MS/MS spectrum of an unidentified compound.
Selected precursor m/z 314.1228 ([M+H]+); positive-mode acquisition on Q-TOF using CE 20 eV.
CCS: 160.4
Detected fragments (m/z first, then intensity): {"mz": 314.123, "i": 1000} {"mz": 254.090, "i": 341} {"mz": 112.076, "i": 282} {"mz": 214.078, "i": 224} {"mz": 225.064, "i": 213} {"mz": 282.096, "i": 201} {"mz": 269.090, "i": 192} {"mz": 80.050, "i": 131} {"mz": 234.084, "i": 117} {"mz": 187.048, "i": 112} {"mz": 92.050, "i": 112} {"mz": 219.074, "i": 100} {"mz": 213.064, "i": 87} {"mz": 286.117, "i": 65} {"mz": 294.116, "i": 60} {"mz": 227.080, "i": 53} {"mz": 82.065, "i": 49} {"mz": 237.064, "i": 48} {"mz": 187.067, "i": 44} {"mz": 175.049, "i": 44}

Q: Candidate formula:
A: C13H14F3N5O
Q: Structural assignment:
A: COC1CN(c2ncccc2C(F)(F)F)CC1c1c[nH]nn1
